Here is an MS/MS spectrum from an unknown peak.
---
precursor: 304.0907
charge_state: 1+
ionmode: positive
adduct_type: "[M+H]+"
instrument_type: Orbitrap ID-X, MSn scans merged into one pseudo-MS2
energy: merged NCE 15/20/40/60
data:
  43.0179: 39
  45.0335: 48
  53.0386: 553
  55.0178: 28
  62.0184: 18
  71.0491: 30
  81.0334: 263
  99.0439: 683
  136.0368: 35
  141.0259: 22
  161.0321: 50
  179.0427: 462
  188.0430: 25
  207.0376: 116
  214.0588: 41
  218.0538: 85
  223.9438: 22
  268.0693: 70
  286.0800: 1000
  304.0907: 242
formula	C12H12F3N3O3
smiles	Cc1cc(C(F)(F)F)nc(C(=O)NCC2(C(=O)O)CC2)n1
